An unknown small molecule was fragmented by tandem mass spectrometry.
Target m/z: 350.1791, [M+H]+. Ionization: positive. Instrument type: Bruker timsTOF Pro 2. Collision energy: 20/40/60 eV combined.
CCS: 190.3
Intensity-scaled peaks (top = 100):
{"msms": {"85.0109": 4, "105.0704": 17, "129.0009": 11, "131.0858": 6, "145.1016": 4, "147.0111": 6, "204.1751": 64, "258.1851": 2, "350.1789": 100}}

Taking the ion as [M+H]+, the neutral mass is 350.1791 - 1.0073 = 349.1718 Da.
39 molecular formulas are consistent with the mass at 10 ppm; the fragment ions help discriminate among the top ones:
C19H27NO3S +1.9 ppm, 100%
C14H22F3N5O2 -2.1 ppm, 100%
C14H25F2N5OS -8.5 ppm, 100%
Tie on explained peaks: C19H27NO3S vs C14H22F3N5O2. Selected C19H27NO3S at +1.9 ppm, RDBE 7.
Working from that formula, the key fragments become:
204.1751 C14H22N+, loss of C5H6O3S
147.0111 C5H7O3S+, loss of C14H21N
145.1016 C11H13+, loss of C8H15NO3S
131.0858 C10H11+, loss of C9H17NO3S
129.0009 C5H5O2S+, loss of C14H23NO
105.0704 C8H9+, loss of C11H19NO3S
Rough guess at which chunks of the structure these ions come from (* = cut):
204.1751 *N1CCC(CCc2ccc(C)cc2)CC1
147.0111 *C(=O)C1CCS(=O)(=O)C1
131.0858 *C(*)CCc1ccc(C)cc1
105.0704 *Cc1ccc(C)cc1
Everything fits Cc1ccc(CCC2CCN(C(=O)C3CCS(=O)(=O)C3)CC2)cc1, a C19H27NO3S molecule.
